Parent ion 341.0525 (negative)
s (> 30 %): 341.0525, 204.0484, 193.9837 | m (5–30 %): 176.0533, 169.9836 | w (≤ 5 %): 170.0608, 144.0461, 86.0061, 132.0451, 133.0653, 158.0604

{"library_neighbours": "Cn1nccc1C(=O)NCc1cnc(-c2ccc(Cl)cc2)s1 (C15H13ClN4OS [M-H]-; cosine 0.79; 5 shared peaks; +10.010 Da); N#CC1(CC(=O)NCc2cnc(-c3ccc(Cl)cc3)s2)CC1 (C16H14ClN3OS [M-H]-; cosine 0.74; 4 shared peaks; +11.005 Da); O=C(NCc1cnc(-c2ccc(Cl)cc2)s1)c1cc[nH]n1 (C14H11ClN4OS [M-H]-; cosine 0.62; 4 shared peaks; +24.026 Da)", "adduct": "[M-H]-", "candidate_formulas": "C18H15ClN2OS (+1.2 ppm), C10H16ClF5N2OS (+1.7 ppm), C10H18F4O4S2 (+4.4 ppm), C11H6N10O4 (+7.1 ppm); 119 CHNOPSFCl formulas within 10 ppm", "formula": "C18H15ClN2OS", "fragments": "193.9837 C9H5ClNS-, 176.0533 C10H10NS-", "rdbe": "12", "smiles": "Cc1ccccc1C(=O)NCc1cnc(-c2ccc(Cl)cc2)s1", "name": "N-{[2-(4-chlorophenyl)-1,3-thiazol-5-yl]methyl}-2-methylbenzamide", "instrument": "Bruker timsTOF Pro 2", "collision_energy": "20/40/60 eV combined", "ccs": "185.9"}
